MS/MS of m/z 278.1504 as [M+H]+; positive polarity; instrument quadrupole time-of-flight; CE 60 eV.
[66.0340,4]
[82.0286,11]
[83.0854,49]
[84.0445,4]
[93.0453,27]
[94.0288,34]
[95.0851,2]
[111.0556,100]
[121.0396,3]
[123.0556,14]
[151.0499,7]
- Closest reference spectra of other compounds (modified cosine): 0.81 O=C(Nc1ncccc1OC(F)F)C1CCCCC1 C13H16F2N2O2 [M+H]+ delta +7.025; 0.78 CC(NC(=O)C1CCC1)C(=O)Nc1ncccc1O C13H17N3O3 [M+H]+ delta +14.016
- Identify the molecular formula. C14H19N3O3
- Structural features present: amide; pyridine
- Any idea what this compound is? 2-(cyclohexylformamido)-N-(3-hydroxypyridin-2-yl)acetamide
- Which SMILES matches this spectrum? c1(NC(=O)CNC(=O)C2CCCCC2)ncccc1O
